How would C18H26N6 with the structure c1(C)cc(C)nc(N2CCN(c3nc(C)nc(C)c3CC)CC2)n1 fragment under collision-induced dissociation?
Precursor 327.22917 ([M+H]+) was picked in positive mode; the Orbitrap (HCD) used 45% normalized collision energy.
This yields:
150.10234 | 15 [C8H12N3+] / 152.11803 | 3 [C8H14N3+] / 163.11012 | 3 [C9H13N3+] / 176.11804 | 100 [C10H14N3+] / 178.13371 | 90 [C10H16N3+] / 327.22864 | 13 [C18H27N6+]
